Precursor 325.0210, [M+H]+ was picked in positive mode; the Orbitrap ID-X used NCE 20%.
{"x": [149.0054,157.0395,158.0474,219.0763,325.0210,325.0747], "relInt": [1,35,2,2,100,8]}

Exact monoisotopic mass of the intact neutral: 324.0140
Deduce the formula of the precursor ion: C15H9N4OS2+
Which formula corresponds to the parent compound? C15H8N4OS2
Unsaturation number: 14
Q: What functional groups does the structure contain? benzene ring, furan, thiophene
Putative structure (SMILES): c1csc(-c2nnc3sc(-c4cc5ccccc5o4)nn23)c1
